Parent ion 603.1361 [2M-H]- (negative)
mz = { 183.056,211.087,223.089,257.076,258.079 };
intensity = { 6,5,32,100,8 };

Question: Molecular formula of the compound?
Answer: C15H14N2O3S
Question: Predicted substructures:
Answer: carboxylic acid, amide, benzene ring, thiazole
Question: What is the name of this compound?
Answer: 2-[3-(2-cyclopropyl-1,3-thiazole-4-amido)phenyl]acetic acid
Question: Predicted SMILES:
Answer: O=C(O)Cc1cccc(NC(=O)c2csc(C3CC3)n2)c1
Question: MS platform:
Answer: Bruker timsTOF Pro 2
Question: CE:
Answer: 40 eV
Question: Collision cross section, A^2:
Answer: 232.6
